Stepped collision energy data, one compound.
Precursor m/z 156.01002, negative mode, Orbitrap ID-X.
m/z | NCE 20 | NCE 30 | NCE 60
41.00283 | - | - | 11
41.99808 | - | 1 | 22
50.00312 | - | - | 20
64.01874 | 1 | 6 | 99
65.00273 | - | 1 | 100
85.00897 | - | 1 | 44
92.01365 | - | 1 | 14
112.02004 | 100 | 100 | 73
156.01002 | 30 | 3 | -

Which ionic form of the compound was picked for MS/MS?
[M-H]-
Give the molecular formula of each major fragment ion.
112.02004 C5H3FNO-, 92.01365 C5H2NO-, 64.01874 C4H2N-, 41.99808 CNO-
What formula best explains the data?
C6H4FNO3
What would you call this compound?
5-FLUORO-2-HYDROXYNICOTINIC ACID
Deduced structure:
O=C(O)c1cc(F)c[nH]c1=O
